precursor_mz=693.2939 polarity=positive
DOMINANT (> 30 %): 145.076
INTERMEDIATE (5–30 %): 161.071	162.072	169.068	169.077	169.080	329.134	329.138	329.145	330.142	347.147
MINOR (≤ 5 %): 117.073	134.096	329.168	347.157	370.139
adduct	[2M+H]+
formula	C20H18N4O2
smiles	c1(C)[nH]c(=O)c(C#N)c(C)c1CCC(=O)Nc1cccc2cccnc12
instrument	Bruker timsTOF Pro 2
collision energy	60 eV
ccs	256.8
